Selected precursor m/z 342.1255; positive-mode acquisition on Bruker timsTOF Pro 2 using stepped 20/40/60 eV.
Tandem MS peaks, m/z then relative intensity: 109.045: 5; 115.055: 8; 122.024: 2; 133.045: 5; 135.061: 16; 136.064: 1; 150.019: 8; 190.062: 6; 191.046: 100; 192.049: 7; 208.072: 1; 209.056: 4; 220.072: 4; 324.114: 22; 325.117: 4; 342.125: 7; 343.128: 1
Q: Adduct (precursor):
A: [M+H]+
Q: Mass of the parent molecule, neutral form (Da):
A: 341.1176
Q: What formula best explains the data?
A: C18H16FN3O3
Q: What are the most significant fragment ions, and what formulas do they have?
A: 324.114 C18H15FN3O2+, 191.046 C9H7N2O3+, 135.061 C9H8F+, 115.055 C9H7+, 109.045 C7H6F+
Q: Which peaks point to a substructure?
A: 109.045 = fluorobenzyl
Q: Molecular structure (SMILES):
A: Cc1oc2ncn(C)c(=O)c2c1C(=O)NC1CC1c1ccc(F)cc1
